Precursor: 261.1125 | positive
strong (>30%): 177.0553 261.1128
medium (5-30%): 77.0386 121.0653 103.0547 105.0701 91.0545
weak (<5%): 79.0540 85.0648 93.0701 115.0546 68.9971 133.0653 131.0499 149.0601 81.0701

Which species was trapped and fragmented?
[M+H]+
Candidate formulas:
C15H16O4 (+1.4 ppm), C8H13F5N4 (-3.1 ppm), C10H17ClN4O2 (+4.7 ppm), C6H15F3N6S (+8.2 ppm); 20 CHNOPSFCl formulas within 10 ppm
Proposed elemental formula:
C15H16O4
Key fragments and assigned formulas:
177.0553 C10H9O3+, 103.0547 C8H7+, 85.0648 C5H9O+, 77.0386 C6H5+
Which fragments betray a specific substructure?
77.0386 = phenyl
Top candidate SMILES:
Cc1cc(=O)oc2cc(OCC3CCCO3)ccc12
Instrument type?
Bruker timsTOF Pro 2
Which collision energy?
stepped 20/40/60 eV
Collision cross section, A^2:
159.4
